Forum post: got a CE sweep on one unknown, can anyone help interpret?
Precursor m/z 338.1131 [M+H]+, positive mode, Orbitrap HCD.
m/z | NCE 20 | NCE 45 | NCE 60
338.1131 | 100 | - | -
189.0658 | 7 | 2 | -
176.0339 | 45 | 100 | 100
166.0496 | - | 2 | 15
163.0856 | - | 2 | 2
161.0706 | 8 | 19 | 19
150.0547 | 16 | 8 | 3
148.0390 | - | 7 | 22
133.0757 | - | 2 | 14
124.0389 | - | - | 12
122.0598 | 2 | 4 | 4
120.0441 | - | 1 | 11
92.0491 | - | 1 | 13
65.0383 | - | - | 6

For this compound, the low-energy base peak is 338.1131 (C18H16N3O4+) and the high-energy base peak is 176.0339 (C9H6NO3+).
- Exercise: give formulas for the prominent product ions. 176.0339 C9H6NO3+, 161.0706 C9H9N2O+, 150.0547 C8H8NO2+, 148.0390 C8H6NO2+, 133.0757 C8H9N2+, 120.0441 C7H6NO+, 92.0491 C6H6N+
- Which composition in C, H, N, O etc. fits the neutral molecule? C18H15N3O4
- Can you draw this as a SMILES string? O=C1CCc2cc(NC(=O)c3ccc4c(c3)OCC(=O)N4)ccc2N1
